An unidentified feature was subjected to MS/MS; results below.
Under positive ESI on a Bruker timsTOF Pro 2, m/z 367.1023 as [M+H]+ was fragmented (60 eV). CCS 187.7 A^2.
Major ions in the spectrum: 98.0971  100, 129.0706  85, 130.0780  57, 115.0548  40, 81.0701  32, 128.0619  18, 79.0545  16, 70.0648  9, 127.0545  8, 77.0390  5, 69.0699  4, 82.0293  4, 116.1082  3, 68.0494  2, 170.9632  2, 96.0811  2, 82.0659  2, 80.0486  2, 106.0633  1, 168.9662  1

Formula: C17H23BrN2O2
Give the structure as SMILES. CC1CC(O)CN(C(=O)NC2CC(c3ccc(Br)cc3)C2)C1
Name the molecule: (3RS,5SR)-3-hydroxy-5-methyl-N-[(1r,3r)-3-(4-bromophenyl)cyclobutyl]piperidine-1-carboxamide
